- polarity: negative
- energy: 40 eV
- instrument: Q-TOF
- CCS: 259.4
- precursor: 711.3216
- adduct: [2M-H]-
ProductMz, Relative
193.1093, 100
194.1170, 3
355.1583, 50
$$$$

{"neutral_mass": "356.1649", "formula": "C19H21FN4O2", "precursor_ion": "C38H41F2N8O4-", "smiles": "NC(=O)c1cn[nH]c1C1CCCCN1C(=O)CC=Cc1cccc(F)c1"}
